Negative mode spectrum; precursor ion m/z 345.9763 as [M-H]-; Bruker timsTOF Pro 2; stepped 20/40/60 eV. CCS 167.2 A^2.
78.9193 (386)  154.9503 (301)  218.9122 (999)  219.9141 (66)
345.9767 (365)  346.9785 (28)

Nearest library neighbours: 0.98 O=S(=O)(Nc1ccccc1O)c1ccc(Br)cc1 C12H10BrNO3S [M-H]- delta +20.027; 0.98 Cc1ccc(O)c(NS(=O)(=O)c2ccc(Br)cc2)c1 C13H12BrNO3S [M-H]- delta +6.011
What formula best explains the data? C12H14BrNO4S
m/z 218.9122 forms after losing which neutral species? C6H9NO2
Translate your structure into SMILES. O=C(O)C1CCCCN1S(=O)(=O)c1ccc(Br)cc1
